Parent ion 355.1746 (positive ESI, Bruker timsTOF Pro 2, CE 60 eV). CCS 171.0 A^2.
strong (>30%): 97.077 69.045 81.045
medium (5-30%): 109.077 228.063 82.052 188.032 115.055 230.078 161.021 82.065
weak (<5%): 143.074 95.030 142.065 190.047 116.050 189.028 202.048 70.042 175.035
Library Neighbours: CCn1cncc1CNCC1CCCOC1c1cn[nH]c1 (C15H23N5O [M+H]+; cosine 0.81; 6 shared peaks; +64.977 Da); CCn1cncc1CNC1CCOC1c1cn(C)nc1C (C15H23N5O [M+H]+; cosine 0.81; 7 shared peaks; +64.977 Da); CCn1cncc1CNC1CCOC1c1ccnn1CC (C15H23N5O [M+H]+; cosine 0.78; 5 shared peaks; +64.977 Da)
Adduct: [M+H]+
Formula: C17H21F3N4O
Precursor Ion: C17H22F3N4O+
Fragments: 228.063 C11H9F3NO+, 188.032 C8H5F3NO+, 161.021 C7H4F3O+, 97.077 C5H9N2+, 82.065 C5H8N+, 82.052 C4H6N2+, 81.045 C4H5N2+, 69.045 C3H5N2+
Smiles: c1ncn(CC)c1CNC1CCN(c2cccc(OC(F)(F)F)c2)C1
